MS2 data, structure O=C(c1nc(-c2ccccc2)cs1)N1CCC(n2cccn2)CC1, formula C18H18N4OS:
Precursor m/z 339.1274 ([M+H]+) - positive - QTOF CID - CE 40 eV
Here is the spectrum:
strong (>30%): 188.0171
medium (5-30%): 160.0221 217.0437
weak (<5%): 133.0112 206.0276 271.0905
Ion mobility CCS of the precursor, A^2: 174.4
